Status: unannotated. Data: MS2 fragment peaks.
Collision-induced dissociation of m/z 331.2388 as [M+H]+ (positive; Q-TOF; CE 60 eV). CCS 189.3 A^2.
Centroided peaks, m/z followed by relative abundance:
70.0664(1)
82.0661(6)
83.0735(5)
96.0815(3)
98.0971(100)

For [M+H]+ the neutral molecule weighs 331.2388 - 1.0073 = 330.2315.
The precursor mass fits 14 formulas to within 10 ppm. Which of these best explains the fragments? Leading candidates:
C13H30N8S +0.3 ppm, 100%
C20H30N2O2 +2.4 ppm, 100%
C15H31ClN6 +5.0 ppm, 100%
C20H30N2O2 and C13H30N8S tie on the fragments. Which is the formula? C20H30N2O2 (+2.4 ppm, RDBE 7).
Interpreting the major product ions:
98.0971 C6H12N+, loss of C14H19NO2
83.0735 C5H9N+, loss of C15H22NO2
82.0661 C5H8N+, loss of C15H23NO2
Substructure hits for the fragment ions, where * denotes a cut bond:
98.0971 *C1(CC)CCCN1
Solution: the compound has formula C20H30N2O2 and SMILES CCC1(C(=O)N2CCC(Oc3cc(C)ccc3C)CC2)CCCN1.
